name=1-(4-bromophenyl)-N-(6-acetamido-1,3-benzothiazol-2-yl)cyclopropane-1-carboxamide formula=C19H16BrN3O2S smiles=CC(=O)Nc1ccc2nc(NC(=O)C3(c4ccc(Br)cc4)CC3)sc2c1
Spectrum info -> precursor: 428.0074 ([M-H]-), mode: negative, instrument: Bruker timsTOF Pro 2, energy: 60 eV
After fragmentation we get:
       MZ    Height Annotation
   78.919       800       Br-
  136.008       211
  149.016       125  C7H5N2S-
  162.013       435  C7H4N3S-
  164.003       231
  164.006       693
  179.029       999
  190.008       408
  190.994       296
  205.031       326
  206.039       344
Ion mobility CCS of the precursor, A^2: 202.9
